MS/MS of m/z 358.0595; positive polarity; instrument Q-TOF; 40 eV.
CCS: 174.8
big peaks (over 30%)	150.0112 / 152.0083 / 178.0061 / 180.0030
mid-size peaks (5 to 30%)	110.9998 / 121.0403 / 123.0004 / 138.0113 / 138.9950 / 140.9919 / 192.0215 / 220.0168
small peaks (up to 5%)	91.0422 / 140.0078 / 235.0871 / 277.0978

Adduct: [M+H]+
Formula: C17H12ClN3O4
Smiles: Cc1onc(-c2ccccc2Cl)c1C(=O)Nc1ccccc1[N+](=O)[O-]
